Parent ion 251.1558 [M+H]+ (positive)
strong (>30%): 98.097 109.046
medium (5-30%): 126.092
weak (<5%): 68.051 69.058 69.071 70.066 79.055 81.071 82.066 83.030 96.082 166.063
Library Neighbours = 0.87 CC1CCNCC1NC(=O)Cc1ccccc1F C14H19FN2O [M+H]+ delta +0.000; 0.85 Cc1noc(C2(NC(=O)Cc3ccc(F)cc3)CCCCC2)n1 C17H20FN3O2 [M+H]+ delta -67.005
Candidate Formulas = C14H19FN2O (+1.5 ppm), C12H24FO2P (-5.1 ppm), C14H22N2S (-7.4 ppm); 9 CHNOPSFCl formulas within 10 ppm
Formula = C14H19FN2O
Smiles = CCC1(C(=O)NCc2ccc(F)cc2)CCNC1
Instrument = Bruker timsTOF Pro 2
Collision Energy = 40 eV
Ccs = 162.9
